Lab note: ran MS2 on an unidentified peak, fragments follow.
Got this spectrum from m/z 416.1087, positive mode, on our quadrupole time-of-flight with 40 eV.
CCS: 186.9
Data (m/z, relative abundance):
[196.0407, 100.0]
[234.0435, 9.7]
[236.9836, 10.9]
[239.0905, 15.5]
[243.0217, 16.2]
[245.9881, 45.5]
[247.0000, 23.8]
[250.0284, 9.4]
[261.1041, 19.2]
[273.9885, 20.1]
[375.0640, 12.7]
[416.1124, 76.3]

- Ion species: [M+Na]+
- Proposed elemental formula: C18H23N3O3S2
- Output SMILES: C=CCn1c(SCC(=O)NCC2CCCO2)nc2sc(C)c(C)c2c1=O
